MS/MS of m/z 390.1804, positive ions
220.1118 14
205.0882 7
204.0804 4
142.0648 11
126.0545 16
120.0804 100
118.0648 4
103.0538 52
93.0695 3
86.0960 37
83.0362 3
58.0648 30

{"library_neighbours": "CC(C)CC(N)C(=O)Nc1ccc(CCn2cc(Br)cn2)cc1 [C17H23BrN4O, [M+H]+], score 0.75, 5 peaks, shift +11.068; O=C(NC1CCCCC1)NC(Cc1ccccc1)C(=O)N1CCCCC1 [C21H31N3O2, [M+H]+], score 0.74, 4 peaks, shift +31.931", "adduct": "[M+H]+", "candidate_formulas": "C15H33ClNO6P (-0.7 ppm), C23H23N3O3 (-2.1 ppm), C16H28FN5OS2 (+3.1 ppm); 45 CHNOPSFCl formulas within 5 ppm", "formula": "C23H23N3O3", "fragments": "220.1118 C16H14N+, 205.0882 C15H11N+, 142.0648 C10H8N+, 126.0545 C6H8NO2+, 120.0804 C8H10N+, 118.0648 C8H8N+, 103.0538 C8H7+, 58.0648 C3H8N+", "instrument": "Orbitrap ID-X", "collision_energy": "NCE 60"}
